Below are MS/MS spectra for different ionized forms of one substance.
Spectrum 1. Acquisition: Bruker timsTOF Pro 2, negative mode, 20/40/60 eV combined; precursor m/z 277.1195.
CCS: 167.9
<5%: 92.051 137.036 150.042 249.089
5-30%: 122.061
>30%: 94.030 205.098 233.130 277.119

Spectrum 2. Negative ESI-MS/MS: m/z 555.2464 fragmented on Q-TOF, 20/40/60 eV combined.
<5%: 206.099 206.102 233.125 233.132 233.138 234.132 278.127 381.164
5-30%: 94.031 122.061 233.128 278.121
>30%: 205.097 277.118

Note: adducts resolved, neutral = 278.1268 from 277.1195 as [M-H]-; 278.1268 from 555.2464 as [2M-H]-.
FORMULA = C14H18N2O4
FRAGMENTS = from the [2M-H]- precursor, 277.118 C14H17N2O4-; 233.128 C13H17N2O2-; 205.097 C11H13N2O2-; 122.061 C7H8NO-; 94.031 C5H4NO-
SMILES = CCOc1ncccc1C(=O)N1CCCC(C(=O)O)C1
NAME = 1-(2-ethoxypyridine-3-carbonyl)piperidine-3-carboxylic acid
